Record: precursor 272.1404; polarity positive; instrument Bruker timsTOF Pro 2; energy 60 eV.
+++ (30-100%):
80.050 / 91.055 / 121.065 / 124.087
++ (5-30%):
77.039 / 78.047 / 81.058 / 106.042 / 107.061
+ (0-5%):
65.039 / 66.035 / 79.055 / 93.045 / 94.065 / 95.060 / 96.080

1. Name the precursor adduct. [M+H-H2O]+
2. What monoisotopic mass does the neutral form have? 289.1426
3. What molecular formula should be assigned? C15H19N3O3
4. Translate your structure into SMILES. Cn1cncc1C1CC1C(=O)NC1CC2CC2(C(=O)O)C1
